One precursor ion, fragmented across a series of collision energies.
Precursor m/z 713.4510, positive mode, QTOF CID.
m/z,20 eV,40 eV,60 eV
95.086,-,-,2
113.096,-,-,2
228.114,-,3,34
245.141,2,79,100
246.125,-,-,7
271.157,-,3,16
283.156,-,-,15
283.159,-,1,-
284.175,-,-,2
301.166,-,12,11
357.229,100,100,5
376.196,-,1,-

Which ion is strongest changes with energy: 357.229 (C20H29N4O2+) at the low end, 245.141 (C13H17N4O+) at the high end.
1. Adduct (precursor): [2M+H]+
2. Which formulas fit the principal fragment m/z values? 357.229 C20H29N4O2+, 301.166 C16H21N4O2+, 283.156 C16H19N4O+, 271.157 C15H19N4O+, 245.141 C13H17N4O+, 228.114 C13H14N3O+
3. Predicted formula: C20H28N4O2
4. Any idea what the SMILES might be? Cc1nc(C(=O)NC2CCOC(C)(C)C2)nn1-c1ccccc1C(C)C
